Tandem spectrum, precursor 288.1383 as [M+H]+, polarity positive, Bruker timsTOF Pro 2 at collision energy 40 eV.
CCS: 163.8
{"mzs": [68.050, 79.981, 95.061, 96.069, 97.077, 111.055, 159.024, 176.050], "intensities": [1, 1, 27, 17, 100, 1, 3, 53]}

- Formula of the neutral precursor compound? C12H21N3O3S
- Suggested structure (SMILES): CCC1(NS(=O)(=O)c2c(C)cnn2C)CCOCC1
